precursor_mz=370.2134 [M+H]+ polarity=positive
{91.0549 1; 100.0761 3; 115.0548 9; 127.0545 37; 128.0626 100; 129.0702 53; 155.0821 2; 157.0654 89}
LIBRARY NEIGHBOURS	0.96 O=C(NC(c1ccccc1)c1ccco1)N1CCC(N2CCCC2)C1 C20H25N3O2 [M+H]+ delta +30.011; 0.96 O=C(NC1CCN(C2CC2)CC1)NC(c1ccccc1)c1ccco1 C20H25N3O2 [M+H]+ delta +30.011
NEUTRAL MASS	369.2052
FORMULA	C21H27N3O3
DIAGNOSTIC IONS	100.0761 = methylene-morpholinium
GROUPS	tertiary amine, urea, benzene ring, morpholine, pyrrolidine, furan
SMILES	CC1CN(C(=O)NC(c2ccccc2)c2ccco2)CC1N1CCOCC1
INSTRUMENT	Bruker timsTOF Pro 2
COLLISION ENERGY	60 eV
CCS	184.6
